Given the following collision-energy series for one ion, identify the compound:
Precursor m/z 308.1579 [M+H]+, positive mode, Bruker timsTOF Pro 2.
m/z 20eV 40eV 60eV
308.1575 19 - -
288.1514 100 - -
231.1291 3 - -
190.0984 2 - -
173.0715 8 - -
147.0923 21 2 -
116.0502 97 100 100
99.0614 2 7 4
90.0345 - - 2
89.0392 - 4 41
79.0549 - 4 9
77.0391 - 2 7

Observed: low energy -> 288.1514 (C16H19FN3O+) base peak; high energy -> 116.0502 (C5H7FNO+) base peak.
fragments: 288.1514 C16H19FN3O+, 116.0502 C5H7FNO+
formula: C16H19F2N3O
name: 3-[(4-cyanophenyl)methyl]-1-(4,4-difluorocyclohexyl)-3-methylurea
smiles: N#Cc1ccc(CN(C)C(=O)NC2CCC(F)(F)CC2)cc1
